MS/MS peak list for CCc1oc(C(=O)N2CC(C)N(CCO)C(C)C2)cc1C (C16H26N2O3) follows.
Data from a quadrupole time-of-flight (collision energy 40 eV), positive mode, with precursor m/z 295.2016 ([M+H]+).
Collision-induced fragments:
strong (>30%): 137.060 [C8H9O2+]
medium (5-30%): 238.144 [C13H20NO3+] 234.149 [C14H20NO2+]
weak (<5%): 194.118 [C11H16NO2+] 81.071 [C6H9+]
Ion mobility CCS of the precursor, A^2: 175.3
